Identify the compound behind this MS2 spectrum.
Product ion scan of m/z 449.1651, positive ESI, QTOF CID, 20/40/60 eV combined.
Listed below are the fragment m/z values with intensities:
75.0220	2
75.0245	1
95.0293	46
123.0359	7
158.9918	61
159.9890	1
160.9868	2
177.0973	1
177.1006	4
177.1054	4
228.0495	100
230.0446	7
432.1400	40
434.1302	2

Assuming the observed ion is [M+NH4]+, M is 449.1651 - 18.0338 = 431.1313 Da.
210 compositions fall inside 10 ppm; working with C21H22FN3O4S (-0.5 ppm; RDBE 12).
Fragment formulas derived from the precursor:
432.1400 C21H23FN3O4S+, loss of ammonia from the adduct (H3N)
228.0495 C10H11FNO2S+, loss of C11H15N3O2
177.1006 C10H13N2O+, loss of C11H13FN2O3S
158.9918 C6H4FO2S+, loss of C15H22N4O2
95.0293 C6H4F+, loss of C15H22N4O4S
Verdict: 1-(4-fluorobenzenesulfonyl)-N-[3-(2-oxopyrrolidin-1-yl)phenyl]pyrrolidine-2-carboxamide, formula C21H22FN3O4S, SMILES O=C(Nc1cccc(N2CCCC2=O)c1)C1CCCN1S(=O)(=O)c1ccc(F)cc1.
